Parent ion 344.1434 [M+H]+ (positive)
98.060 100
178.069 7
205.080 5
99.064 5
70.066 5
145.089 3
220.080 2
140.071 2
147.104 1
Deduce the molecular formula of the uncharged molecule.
C18H21N3O2S
Precursor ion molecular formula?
C18H22N3O2S+
MS2 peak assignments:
205.080 C11H13N2S+, 98.060 C5H8NO+, 70.066 C4H8N+
Structure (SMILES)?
O=C(CC1CCCC(=O)N1)Nc1nc2c3c(ccc2s1)CCCC3
MS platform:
Bruker timsTOF Pro 2
Collision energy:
40 eV
Collision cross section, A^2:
189.7
